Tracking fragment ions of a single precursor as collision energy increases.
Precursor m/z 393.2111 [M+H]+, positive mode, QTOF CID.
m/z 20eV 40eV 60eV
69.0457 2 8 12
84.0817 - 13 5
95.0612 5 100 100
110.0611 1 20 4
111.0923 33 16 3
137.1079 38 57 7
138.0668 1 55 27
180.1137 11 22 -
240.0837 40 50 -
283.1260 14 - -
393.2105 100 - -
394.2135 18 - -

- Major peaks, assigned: 283.1260 C14H17F2N2O2+, 240.0837 C12H12F2NO2+, 111.0923 C6H11N2+, 84.0817 C5H10N+, 69.0457 C3H5N2+
- Elemental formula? C20H26F2N4O2
- Can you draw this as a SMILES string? CC(NC(=O)N1CCC(Oc2ccc(F)cc2F)CC1)c1cnn(C(C)C)c1
